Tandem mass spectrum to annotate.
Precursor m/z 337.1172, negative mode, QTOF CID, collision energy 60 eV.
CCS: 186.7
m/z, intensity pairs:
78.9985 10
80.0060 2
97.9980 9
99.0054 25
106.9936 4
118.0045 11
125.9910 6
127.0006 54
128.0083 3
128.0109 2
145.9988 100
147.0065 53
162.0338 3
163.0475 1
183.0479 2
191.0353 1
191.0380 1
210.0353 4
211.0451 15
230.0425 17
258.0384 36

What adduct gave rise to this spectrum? [M-H]-
Precursor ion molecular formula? C17H16F3N2O2-
Fragment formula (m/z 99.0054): C5HF2-
Which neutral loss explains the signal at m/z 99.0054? C12H15FN2O2
Provide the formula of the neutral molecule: C17H17F3N2O2
Substructures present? amide; phenol; tertiary amine; benzene ring; aryl fluoride
What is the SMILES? CN(C)CCc1ccc(NC(=O)c2cc(F)c(F)c(O)c2F)cc1
